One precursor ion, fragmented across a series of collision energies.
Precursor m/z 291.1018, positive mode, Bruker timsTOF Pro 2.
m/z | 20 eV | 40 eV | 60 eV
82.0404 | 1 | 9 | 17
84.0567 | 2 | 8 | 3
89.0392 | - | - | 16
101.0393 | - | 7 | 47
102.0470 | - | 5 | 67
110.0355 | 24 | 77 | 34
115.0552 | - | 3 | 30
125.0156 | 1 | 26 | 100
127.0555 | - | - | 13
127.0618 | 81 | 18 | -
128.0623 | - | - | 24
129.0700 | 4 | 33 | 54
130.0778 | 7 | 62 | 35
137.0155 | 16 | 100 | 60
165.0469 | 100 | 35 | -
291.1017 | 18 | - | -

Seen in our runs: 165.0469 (C10H10Cl+) tops the low-energy scan, 125.0156 (C7H6Cl+) tops the high-energy scan.
adduct	[M+H]+
formula	C14H15ClN4O
smiles	Clc1ccc(C2(NC(=O)Nc3cn[nH]c3)CCC2)cc1
